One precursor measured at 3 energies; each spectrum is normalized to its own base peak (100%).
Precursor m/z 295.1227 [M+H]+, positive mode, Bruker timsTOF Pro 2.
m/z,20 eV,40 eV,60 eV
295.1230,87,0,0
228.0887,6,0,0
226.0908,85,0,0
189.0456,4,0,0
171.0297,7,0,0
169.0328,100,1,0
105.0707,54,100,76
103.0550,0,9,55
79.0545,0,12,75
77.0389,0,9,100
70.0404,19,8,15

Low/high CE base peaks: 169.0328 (C8H9O2S+) / 77.0389 (C6H5+).
Annotate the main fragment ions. 226.0908 C11H16NO2S+; 169.0328 C8H9O2S+; 105.0707 C8H9+; 103.0550 C8H7+; 77.0389 C6H5+; 70.0404 C2H4N3+
Chemical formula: C13H18N4O2S
Annotated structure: Cc1ccc(S(=O)(=O)NC(C)Cn2cncn2)c(C)c1
